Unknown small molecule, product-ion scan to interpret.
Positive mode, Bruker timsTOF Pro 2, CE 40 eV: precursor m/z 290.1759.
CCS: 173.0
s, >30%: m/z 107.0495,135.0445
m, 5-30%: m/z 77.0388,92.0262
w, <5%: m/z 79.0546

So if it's [M+H]+, the molecule itself is 290.1759 - 1.0073 = 289.1686 Da.
For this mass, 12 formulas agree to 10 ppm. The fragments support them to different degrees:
C10H23N7OS +0.5 ppm, 100%
C17H23NO3 +2.9 ppm, 100%
C12H24ClN5O +5.8 ppm, 67%
Tie-break: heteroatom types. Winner C17H23NO3 (+2.9 ppm, RDBE 7); runner-up C10H23N7OS needs more element kinds.
Top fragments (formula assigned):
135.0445 C8H7O2+, loss of C9H17NO; methylenedioxybenzyl or methoxybenzoyl
107.0495 C7H7O+, loss of C10H17NO2
92.0262 C6H4O+, loss of C11H20NO2
77.0388 C6H5+, loss of C11H19NO3; phenyl
The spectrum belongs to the C17H23NO3 compound O1CCC(C2CCN(C(=O)c3cccc(OC)c3)CC2)C1.
